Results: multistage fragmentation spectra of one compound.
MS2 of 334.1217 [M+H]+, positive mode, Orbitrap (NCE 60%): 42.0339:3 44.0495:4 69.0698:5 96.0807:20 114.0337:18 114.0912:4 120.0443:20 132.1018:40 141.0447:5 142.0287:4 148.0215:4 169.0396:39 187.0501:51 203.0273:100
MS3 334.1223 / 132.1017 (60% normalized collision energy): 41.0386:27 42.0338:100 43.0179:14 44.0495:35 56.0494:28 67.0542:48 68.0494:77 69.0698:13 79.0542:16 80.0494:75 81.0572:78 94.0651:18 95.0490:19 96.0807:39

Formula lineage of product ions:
C16H20N3O3S+, minus C10H6N2OS gives C6H14NO2+
Q: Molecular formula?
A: C16H19N3O3S
Q: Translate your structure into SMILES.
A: O=C(c1ncsc1Nc1ccccc1)N1CC(CO)C(CO)C1
